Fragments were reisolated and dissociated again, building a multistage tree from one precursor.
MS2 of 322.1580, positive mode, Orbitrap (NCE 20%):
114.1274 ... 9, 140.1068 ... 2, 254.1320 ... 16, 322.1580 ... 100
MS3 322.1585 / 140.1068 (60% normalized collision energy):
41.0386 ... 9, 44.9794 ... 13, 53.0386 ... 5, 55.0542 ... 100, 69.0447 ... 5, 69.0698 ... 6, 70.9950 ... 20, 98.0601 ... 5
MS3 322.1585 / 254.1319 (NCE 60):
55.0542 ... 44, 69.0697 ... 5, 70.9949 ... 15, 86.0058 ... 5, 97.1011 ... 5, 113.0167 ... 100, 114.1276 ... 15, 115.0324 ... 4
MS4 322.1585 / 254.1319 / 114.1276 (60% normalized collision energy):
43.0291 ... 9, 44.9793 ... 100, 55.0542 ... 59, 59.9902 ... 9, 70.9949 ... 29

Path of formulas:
C16H24N3O2S+, minus C8H10N2OS gives C8H14NO+
C16H24N3O2S+, minus C4H4O gives C12H20N3OS+, minus C5H4N2OS gives C7H16N+
Ion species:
[M+H]+
Anyone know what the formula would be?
C16H23N3O2S
Translate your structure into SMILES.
CCC1CCCCN1C(=O)Cc1csc(NC(=O)C2CC2)n1
